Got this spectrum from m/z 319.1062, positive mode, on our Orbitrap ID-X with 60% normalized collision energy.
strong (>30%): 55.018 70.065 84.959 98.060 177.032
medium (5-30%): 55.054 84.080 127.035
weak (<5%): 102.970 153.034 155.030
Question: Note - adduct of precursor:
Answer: [M+H]+
Question: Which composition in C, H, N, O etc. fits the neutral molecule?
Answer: C14H14F4N2O2
Question: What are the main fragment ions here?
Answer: 177.032 C8H5F4+; 127.035 C7H5F2+; 98.060 C5H8NO+; 84.080 C5H10N+; 70.065 C4H8N+; 55.054 C4H7+; 55.018 C3H3O+
Question: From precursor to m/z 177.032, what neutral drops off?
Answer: C6H10N2O2
Question: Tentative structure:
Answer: O=C1CCCC(C(=O)NCc2ccc(F)cc2C(F)(F)F)N1
